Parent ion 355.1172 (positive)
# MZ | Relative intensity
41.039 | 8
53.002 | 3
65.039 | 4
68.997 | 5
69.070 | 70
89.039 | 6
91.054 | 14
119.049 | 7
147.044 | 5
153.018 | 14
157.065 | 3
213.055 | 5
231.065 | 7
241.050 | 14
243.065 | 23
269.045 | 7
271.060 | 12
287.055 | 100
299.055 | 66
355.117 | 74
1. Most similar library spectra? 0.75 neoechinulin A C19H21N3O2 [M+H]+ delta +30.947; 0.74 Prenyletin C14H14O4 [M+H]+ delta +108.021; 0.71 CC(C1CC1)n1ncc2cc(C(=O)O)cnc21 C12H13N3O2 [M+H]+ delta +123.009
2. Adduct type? [M+H]+
3. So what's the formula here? C20H18O6
4. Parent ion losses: C4H8 (butene) to 299.055, C5H8 (isoprene (C5H8)) to 287.055
5. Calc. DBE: 12
6. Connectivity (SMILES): CC(C)=CCc1cc(-c2coc3cc(O)cc(O)c3c2=O)cc(O)c1O
7. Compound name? Glycyrrhisoflavone
8. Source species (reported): Glycyrrhiza uralensis, Glycyrrhiza inflata
9. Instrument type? Orbitrap ID-X, MSn scans merged into one pseudo-MS2
10. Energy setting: merged NCE 20/30/40/60
